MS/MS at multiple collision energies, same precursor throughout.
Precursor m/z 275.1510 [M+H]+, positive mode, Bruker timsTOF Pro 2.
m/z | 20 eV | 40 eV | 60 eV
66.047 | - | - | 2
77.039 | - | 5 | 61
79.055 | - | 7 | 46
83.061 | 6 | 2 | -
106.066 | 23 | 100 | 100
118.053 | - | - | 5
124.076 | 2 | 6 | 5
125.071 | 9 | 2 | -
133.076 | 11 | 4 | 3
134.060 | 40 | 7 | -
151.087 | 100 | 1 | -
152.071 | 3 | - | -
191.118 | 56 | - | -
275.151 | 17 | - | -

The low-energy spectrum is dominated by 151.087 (C8H11N2O+), the high-energy spectrum by 106.066 (C7H8N+).
fragments	191.118 C11H15N2O+; 151.087 C8H11N2O+; 134.060 C8H8NO+; 133.076 C8H9N2+; 106.066 C7H8N+; 77.039 C6H5+
formula	C14H18N4O2
name	4-ethyl-N-[2-(5-methyl-1,2,4-oxadiazol-3-yl)propan-2-yl]pyridine-2-carboxamide
smiles	CCc1ccnc(C(=O)NC(C)(C)c2noc(C)n2)c1
